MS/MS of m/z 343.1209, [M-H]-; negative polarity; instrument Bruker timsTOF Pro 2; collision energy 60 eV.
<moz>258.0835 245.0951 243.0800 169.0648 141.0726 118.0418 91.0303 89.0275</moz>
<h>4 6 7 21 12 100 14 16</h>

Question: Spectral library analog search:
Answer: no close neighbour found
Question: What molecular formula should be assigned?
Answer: C20H16N4O2
Question: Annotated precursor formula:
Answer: C20H15N4O2-
Question: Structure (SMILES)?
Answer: O=C(NCc1ccc(-c2ccc(O)cc2)cc1)c1ccc2nncn2c1
